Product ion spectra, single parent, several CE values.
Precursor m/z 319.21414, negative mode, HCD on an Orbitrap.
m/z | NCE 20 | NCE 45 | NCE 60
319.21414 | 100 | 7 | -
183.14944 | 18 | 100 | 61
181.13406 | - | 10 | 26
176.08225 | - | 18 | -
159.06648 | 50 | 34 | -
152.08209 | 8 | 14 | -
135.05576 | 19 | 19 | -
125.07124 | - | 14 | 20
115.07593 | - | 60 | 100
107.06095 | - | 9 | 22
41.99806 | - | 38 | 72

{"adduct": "[M-H]-", "fragments": "183.14944 C10H19N2O-, 181.13406 C10H17N2O-, 176.08225 C9H10N3O-, 152.08209 C7H10N3O-, 135.05576 C7H7N2O-, 125.07124 C6H9N2O-, 107.06095 C6H7N2-, 41.99806 CNO-", "formula": "C17H28N4O2", "smiles": "C1CN(C(=O)Cc2c(C)n[nH]c2C)CCC1C(=O)NCC(C)C"}
